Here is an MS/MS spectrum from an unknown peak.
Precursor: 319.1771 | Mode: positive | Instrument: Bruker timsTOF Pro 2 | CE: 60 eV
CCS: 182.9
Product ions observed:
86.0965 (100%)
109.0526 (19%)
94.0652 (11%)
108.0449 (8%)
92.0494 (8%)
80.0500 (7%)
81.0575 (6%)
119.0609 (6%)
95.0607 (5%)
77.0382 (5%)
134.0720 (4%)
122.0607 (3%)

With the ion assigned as [M+H]+, the free molecule has mass 319.1771 - 1.0073 = 318.1698.
Taking C16H22N4O3 from the 23 candidates at 10 ppm (+2.0 ppm error, RDBE 8).
Reading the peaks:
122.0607 C7H8NO+, loss of C9H15N3O2
108.0449 C6H6NO+, loss of C10H17N3O2
95.0607 C5H7N2+, loss of C11H16N2O3
94.0652 C6H8N+, loss of C10H15N3O3
92.0494 C6H6N+, loss of C10H17N3O3
86.0965 C5H12N+, loss of C11H11N3O3
81.0575 C5H7N+, loss of C11H16N3O3
80.0500 C5H6N+, loss of C11H17N3O3
77.0382 C6H5+, loss of C10H18N4O3; phenyl
Pieces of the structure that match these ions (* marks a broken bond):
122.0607 *COc1ccc(N*)cc1
108.0449 *Nc1ccc(O*)cc1
94.0652 *Nc1ccc(*)cc1
92.0494 *Nc1ccc(*)cc1
Pretty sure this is c1(C)nc(COc2ccc(NC(=O)CN(C)C(C)C)cc2)no1 - formula checks out as C16H22N4O3.
